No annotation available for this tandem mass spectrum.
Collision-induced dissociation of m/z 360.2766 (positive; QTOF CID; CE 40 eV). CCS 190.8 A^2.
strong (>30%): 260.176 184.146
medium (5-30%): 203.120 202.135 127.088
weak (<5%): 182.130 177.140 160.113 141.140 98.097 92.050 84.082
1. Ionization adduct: [M+H]+
2. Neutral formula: C20H33N5O
3. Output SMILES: CC(CN1CCN(C)CC1)NC(=O)N1CCC(Cc2cccnc2)CC1
4. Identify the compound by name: N-[1-(4-methylpiperazin-1-yl)propan-2-yl]-4-[(pyridin-3-yl)methyl]piperidine-1-carboxamide
